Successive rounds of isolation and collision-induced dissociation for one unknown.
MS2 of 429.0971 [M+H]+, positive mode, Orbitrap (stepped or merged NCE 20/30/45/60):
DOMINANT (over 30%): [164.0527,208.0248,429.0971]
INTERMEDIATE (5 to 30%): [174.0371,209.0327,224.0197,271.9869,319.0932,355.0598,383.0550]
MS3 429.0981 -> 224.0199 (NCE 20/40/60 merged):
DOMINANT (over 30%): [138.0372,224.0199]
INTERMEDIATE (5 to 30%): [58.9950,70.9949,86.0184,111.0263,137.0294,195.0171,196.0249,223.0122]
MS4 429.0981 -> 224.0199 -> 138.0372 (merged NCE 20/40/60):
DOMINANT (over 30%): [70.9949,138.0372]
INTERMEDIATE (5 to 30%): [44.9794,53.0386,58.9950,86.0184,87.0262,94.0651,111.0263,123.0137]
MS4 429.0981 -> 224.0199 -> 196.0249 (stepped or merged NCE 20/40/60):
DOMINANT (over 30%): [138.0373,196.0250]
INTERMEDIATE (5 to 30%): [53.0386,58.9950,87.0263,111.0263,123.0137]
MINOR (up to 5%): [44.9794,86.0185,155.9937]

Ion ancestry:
C18H25N2O4S3+ -(C8H15NO3S)-> C10H10NOS2+ -(CO)-> C9H10NS2+
What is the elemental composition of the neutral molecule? C18H24N2O4S3. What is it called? ETHYL 1-{[5-(4,5-DIMETHYL-1,3-THIAZOL-2-YL)-2-METHYLTHIOPHEN-3-YL]SULFONYL}PIPERIDINE-3-CARBOXYLATE. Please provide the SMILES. CCOC(=O)C1CCCN(S(=O)(=O)c2cc(-c3nc(C)c(C)s3)sc2C)C1.
